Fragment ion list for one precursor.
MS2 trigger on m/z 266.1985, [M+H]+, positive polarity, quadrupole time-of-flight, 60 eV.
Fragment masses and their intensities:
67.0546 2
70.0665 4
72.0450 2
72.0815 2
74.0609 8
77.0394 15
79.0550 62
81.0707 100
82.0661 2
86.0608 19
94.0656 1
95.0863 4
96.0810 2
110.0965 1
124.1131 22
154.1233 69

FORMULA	C13H23N5O
SMILES	CCCn1nnnc1CN1CCOC2(CCCC2)C1
